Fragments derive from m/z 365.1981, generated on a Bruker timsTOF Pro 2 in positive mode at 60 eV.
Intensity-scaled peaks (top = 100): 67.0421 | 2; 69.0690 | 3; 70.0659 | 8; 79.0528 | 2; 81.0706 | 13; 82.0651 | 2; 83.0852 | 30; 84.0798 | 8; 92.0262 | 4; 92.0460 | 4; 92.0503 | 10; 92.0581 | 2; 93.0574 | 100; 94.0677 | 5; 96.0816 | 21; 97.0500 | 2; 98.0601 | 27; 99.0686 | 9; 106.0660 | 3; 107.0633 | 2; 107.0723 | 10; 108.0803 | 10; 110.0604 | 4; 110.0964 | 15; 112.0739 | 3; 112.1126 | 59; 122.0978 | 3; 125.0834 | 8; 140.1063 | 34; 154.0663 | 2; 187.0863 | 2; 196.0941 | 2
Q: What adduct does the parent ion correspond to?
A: [M+H]+
Q: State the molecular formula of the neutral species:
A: C21H24N4O2
Q: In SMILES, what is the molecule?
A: c1(COc2cccc(-c3noc(C4CCN(C)C(C)C4)n3)c2)cccnc1
